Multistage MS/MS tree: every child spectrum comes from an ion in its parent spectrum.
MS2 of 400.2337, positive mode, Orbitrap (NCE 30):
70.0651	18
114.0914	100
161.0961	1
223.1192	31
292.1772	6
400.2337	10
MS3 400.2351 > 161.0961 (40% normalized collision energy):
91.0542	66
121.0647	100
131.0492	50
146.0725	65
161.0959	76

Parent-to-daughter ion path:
C21H30N5O3+ -(C10H17N5O2)-> C11H13O+
Precursor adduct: [M+H]+
Proposed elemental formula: C21H29N5O3
Structure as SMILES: COc1ccc(C2CCCN2C(=O)Nc2cnn(CCN3CCOCC3)c2)cc1
